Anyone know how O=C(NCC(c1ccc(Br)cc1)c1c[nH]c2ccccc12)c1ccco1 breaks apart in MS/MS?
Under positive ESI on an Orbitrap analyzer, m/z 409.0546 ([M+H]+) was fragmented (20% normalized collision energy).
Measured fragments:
95.0123 [25] [C5H3O2+],
182.9435 [7],
223.9702 [6] [C9H7BrNO+],
248.9903 [7],
291.9962 [100] [C13H11BrNO2+],
298.0221 [80] [C16H13BrN+]
